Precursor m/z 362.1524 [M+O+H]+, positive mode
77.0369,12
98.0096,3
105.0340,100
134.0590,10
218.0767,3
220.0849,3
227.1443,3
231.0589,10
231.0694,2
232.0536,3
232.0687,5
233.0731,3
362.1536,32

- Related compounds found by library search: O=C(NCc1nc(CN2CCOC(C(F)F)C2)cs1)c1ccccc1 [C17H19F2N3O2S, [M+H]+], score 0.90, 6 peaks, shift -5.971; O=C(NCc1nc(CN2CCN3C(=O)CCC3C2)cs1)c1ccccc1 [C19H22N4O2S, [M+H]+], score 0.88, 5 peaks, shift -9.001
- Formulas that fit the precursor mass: C11H26ClFN5O2P (+1.6 ppm), C18H23N3O2S (-2.6 ppm), C10H25ClFN7OS (-3.4 ppm), C13H18F3N7O (-6.6 ppm), C10H19F4N7O2 (-9.9 ppm); 60 CHNOPSFCl formulas within 10 ppm
- Formula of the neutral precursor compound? C18H23N3O2S
- Indicative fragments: 105.0340 = benzoyl; 77.0369 = phenyl
- List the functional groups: amide; methoxy; tertiary amine; benzene ring; piperidine; thiazole
- Elucidated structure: COC1CCN(Cc2csc(CNC(=O)c3ccccc3)n2)CC1
- Instrument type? Bruker timsTOF Pro 2
- Collision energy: stepped 20/40/60 eV
- Collision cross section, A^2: 184.4
